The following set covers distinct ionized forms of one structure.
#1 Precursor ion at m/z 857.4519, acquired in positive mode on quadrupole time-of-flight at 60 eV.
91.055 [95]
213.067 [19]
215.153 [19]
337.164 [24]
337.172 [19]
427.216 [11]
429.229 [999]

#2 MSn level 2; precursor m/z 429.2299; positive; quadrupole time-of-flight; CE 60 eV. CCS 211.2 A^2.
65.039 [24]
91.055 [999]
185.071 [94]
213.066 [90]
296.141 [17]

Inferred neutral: 428.2223 from 857.4519 as [2M+H]+, 428.2226 from 429.2299 as [M+H]+
formula: C26H28N4O2
fragments: from the [2M+H]+ precursor, 429.229 C26H29N4O2+, 91.055 C7H7+
smiles: O=C(c1ccc2c(=O)n3c(nc2c1)CCC3)N1CCC2(CCN(Cc3ccccc3)C2)C1
